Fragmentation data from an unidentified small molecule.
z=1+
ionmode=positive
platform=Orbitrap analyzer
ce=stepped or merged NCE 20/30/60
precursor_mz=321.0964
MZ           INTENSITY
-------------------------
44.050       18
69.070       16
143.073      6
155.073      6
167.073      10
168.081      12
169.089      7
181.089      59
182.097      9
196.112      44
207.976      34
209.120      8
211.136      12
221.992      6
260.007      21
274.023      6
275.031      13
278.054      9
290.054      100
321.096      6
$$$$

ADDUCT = [M+H]+
PRECURSOR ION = C16H22BrN2+
FRAGMENTS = 290.054 C15H17BrN+, 260.007 C13H11BrN+, 207.976 C9H7BrN+, 196.112 C14H14N+, 181.089 C13H11N+
NEUTRAL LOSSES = CH5N (methylamine) to 290.054
FORMULA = C16H21BrN2
RDBE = 7
CLASS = Organoheterocyclic compounds > Indoles and derivatives > Tryptamines and derivatives
NP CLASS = Alkaloids / Tryptophan alkaloids / Simple indole alkaloids
NAME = desformylflustrabromine
SMILES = C=CC(C)(C)c1[nH]c2cc(Br)ccc2c1CCNC
MAIN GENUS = Flustra
